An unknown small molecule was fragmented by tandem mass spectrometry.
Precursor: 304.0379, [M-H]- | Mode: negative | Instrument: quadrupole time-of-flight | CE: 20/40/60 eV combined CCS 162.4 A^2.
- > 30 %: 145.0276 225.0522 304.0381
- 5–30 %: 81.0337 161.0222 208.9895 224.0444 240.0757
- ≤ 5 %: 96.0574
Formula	C11H10F3N3O2S
Smiles	c1cn(C)nc1NS(=O)(=O)c1ccc(C(F)(F)F)cc1
